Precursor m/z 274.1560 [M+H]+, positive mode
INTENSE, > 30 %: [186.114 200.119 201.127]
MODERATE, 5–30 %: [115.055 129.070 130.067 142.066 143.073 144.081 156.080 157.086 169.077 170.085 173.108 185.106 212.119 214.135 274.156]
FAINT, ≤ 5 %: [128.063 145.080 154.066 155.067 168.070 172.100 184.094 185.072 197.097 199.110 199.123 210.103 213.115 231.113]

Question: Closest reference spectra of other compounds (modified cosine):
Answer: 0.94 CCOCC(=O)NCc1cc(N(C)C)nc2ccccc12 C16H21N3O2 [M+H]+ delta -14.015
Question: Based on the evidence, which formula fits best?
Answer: C15H19N3O2
Question: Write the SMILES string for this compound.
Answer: n1c(N(C)C)cc(CNC(=O)COC)c2ccccc12
Question: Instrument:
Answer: Bruker timsTOF Pro 2
Question: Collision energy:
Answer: 40 eV
Question: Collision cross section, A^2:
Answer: 165.9
